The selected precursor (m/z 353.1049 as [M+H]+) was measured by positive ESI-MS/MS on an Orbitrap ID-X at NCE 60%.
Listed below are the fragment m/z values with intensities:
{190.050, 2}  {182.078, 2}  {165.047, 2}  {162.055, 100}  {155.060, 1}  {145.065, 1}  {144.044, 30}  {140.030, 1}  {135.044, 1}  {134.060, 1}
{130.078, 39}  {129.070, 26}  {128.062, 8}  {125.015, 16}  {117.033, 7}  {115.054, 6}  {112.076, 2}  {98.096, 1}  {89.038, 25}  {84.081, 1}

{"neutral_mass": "352.0979", "precursor_ion": "C20H18ClN2O2+", "fragments": "144.044 C9H6NO+; 130.078 C10H10+; 129.070 C10H9+", "diagnostic_ions": "125.015 = chlorobenzyl", "formula": "C20H17ClN2O2", "rdbe": "13", "groups": "amide; benzene ring; pyridine; aryl chloride", "smiles": "O=C(NC1CC(c2cccc(Cl)c2)C1)c1cc2ccccc2c(=O)[nH]1"}
